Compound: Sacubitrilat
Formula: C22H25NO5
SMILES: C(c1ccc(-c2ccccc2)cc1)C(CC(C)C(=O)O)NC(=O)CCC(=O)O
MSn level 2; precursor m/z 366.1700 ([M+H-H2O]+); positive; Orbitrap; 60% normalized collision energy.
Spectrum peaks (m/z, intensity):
58.0650 25 C3H8N+
84.0806 95 C5H10N+
86.0963 52 C5H12N+
105.0696 17
112.0755 33 C6H10NO+
165.0701 34 C13H9+
167.0858 22 C13H11+
178.0779 35 C14H10+
179.0859 25 C14H11+
193.1016 46 C15H13+
224.0270 100
242.0376 54
